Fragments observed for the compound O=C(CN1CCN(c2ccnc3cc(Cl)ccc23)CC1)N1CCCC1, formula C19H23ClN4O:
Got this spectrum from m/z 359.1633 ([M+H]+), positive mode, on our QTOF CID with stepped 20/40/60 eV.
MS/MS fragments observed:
Tall, 30-100% at m/z 205.053 [C11H10ClN2+], 260.095 [C14H15ClN3+], 359.164 [C19H24ClN4O+].
Medium, 5-30% at m/z 70.065 [C4H8N+], 84.081 [C5H10N+], 164.027 [C9H7ClN+], 169.077 [C11H9N2+], 177.035, 182.084 [C12H10N2+], 191.037 [C10H8ClN2+], 217.053 [C12H10ClN2+], 245.072.
Short, 0-5% at m/z 143.073, 156.069 [C10H8N2+], 163.019.
CCS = 191.3
